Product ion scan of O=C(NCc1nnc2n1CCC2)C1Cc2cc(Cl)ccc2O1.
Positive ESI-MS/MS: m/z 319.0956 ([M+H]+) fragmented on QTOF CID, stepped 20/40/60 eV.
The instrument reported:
strong (>30%): 110.071 122.072 125.016 139.099 319.097
medium (5-30%): 153.011
weak (<5%): 68.050 82.040 89.039 93.058 149.082
Ion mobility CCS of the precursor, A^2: 174.4
